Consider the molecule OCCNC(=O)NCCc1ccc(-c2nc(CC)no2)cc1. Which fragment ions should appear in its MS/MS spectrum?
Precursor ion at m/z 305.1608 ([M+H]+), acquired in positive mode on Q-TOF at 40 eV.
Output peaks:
90.046 (23), 103.054 (219), 118.042 (26), 118.065 (102), 128.052 (22), 130.066 (77), 131.050 (835), 146.060 (76), 174.055 (999), 201.102 (132), 244.110 (89)
Collision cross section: 165.6
